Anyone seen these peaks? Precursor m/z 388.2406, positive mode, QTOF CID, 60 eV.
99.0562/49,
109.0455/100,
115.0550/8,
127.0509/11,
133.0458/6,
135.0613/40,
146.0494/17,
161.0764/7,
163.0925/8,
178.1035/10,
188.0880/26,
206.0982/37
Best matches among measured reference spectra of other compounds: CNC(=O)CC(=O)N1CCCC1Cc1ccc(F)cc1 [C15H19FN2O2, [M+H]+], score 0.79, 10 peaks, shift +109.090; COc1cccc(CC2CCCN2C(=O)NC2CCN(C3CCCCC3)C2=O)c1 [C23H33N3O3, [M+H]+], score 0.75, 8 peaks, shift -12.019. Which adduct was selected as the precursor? [M+H]+. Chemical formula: C22H30FN3O2. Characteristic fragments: 109.0455 = fluorobenzyl. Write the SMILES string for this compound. O=C(NC1CCN(C2CCCCC2)C1=O)N1CCCC1Cc1ccc(F)cc1.
